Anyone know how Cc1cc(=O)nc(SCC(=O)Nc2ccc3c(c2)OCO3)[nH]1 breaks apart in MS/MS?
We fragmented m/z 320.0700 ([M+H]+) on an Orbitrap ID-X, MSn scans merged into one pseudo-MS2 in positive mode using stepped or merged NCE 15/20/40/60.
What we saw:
WEAK (0-5%):
41.0386 69.0082 85.9694 108.0443
MEDIUM (5-30%):
67.0177 71.9901 80.0494 138.0547 320.0697
STRONG (30-100%):
55.0178 96.0443 155.0272 183.0221
